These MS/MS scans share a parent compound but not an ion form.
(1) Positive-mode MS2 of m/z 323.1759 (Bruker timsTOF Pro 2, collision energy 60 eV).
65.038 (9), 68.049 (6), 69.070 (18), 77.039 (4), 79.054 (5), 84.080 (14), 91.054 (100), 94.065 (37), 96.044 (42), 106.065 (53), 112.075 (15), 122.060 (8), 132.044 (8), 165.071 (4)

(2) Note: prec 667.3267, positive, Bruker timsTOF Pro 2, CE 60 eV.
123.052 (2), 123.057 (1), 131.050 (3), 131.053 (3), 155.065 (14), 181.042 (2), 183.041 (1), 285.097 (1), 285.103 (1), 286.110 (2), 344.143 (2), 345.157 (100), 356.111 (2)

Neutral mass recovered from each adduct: 322.1686 from 323.1759 as [M+H]+; 322.1687 from 667.3267 as [2M+Na]+.
Which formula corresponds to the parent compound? C20H22N2O2
Fragment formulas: from the [2M+Na]+ precursor, 345.157 C20H22N2NaO2+
Annotated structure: C1(C)CC(C(=O)Nc2ccccc2Cc2ccccc2)CC(=O)N1
